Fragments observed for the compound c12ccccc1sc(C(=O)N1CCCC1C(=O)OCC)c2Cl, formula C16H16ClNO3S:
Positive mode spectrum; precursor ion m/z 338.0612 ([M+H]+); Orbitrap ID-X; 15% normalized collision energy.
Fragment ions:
high, > 30 %: 194.9666 [C9H4ClOS+]	264.0242 [C13H11ClNOS+] | mid, 5–30 %: 142.0860 [C7H12NO2+]	292.0195 [C14H11ClNO2S+]	338.0610 [C16H17ClNO3S+]
